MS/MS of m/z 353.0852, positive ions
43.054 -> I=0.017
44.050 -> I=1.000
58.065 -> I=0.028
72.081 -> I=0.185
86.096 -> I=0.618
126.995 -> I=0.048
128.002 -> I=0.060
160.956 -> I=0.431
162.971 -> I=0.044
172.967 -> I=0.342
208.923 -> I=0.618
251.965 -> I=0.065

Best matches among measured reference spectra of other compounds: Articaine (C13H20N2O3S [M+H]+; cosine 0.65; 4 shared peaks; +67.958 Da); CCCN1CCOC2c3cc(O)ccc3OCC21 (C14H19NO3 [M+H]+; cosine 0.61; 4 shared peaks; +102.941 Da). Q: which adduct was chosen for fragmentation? [M+H]+. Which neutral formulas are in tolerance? C14H22Cl2N2O2S (+0.1 ppm), C19H14FN2O2P (+0.7 ppm), C10H21ClO11 (+1.9 ppm), C10H9FN10O4 (-3.7 ppm); 65 CHNOPSFCl formulas within 5 ppm. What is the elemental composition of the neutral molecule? C14H22Cl2N2O2S. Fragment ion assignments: 251.965 C8H8Cl2NO2S+; 208.923 C6H3Cl2O2S+; 86.096 C5H12N+; 72.081 C4H10N+; 44.050 C2H6N+. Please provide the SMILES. c1(S(=O)(=O)N(CCNC(C)C)C(C)C)ccc(Cl)cc1Cl. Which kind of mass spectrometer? Orbitrap ID-X. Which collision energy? 60% (normalized).
